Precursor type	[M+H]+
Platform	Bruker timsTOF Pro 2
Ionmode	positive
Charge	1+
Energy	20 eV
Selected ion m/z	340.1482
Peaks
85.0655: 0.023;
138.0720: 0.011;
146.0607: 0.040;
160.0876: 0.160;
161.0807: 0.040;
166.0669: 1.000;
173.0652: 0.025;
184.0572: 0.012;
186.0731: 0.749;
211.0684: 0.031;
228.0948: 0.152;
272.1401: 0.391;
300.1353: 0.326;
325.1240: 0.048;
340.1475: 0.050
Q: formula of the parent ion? C16H20F2N3O3+. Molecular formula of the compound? C16H19F2N3O3. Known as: 2-(difluoromethoxy)-6-methyl-N-{[5-(oxan-4-yl)-1,2,4-oxadiazol-3-yl]methyl}aniline. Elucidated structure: Cc1cccc(OC(F)F)c1NCc1noc(C2CCOCC2)n1.
